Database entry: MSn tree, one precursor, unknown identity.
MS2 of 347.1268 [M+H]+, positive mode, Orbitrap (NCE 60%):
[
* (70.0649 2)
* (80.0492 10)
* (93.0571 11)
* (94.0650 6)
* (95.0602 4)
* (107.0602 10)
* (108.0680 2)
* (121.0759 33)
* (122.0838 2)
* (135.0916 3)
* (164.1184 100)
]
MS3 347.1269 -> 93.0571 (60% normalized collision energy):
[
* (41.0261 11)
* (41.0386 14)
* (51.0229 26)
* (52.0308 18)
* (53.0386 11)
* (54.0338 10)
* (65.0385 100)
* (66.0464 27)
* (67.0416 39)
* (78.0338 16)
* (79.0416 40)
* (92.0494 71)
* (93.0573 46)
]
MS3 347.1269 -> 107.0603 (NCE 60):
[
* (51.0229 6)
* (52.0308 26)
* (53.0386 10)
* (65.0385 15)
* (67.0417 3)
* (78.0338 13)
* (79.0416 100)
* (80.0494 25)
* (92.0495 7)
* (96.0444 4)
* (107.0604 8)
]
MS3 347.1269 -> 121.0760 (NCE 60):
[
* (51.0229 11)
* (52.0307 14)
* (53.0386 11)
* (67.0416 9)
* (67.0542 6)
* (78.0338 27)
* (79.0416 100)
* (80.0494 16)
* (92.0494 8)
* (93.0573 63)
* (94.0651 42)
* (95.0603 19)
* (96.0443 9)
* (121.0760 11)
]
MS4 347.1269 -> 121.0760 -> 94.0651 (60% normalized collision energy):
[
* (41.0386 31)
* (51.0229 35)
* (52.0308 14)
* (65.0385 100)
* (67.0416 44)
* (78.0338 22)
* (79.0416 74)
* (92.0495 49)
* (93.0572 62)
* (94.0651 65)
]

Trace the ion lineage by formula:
C17H20ClN4O2+ -(C11H13ClN3O2)-> C6H7N+
C17H20ClN4O2+ -(C11H13ClN2O2)-> C6H7N2+
C17H20ClN4O2+ -(C10H11ClN2O2)-> C7H9N2+ -(CHN)-> C6H8N+
Formula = C17H19ClN4O2
Smiles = COc1cc(NC(=O)N2CCN(c3ccncc3)CC2)ccc1Cl
